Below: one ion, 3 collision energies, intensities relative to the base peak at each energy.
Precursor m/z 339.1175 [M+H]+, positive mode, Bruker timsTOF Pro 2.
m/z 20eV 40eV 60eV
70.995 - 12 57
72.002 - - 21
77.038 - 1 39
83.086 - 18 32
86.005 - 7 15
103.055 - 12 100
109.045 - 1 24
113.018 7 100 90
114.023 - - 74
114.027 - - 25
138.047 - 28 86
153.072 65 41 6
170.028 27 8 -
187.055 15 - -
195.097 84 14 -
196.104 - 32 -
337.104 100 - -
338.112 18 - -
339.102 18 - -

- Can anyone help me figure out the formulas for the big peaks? 338.112 C16H19FN2O3S+, 153.072 C9H10FO+, 138.047 C8H7FO+, 109.045 C7H6F+, 103.055 C8H7+, 86.005 C3H4NS+, 77.038 C6H5+
- Provide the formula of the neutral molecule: C16H19FN2O3S
- Translate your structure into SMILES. O(C)c1ccc(F)cc1C(C)NC(=O)CCn1c(C)csc1=O
